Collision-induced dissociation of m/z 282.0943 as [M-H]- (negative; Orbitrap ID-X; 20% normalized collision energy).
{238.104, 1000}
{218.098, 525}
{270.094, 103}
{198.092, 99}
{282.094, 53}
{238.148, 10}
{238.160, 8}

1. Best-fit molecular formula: C14H15F2NO3
2. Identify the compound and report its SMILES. CC(F)(F)C1(C(=O)Nc2cccc(CC(=O)O)c2)CC1
